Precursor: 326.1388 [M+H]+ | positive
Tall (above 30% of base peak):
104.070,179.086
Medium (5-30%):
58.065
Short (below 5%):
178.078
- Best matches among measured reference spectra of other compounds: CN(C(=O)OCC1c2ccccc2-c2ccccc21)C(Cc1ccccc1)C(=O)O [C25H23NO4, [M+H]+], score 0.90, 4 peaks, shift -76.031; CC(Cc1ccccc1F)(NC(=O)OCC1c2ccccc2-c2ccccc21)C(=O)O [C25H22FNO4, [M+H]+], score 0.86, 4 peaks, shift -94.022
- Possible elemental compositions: C19H19NO4 (+0.4 ppm), C17H21F2NOS (+1.0 ppm), C20H20FNS (+4.5 ppm); 21 CHNOPSFCl formulas within 5 ppm
- So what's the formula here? C19H19NO4
- SMILES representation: CC(C(=O)O)N(C)C(=O)OCC1c2ccccc2-c2ccccc21
- Identify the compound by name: Fmoc-N-Me-Ala-OH
- Which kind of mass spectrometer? Orbitrap ID-X
- Which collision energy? NCE 20%
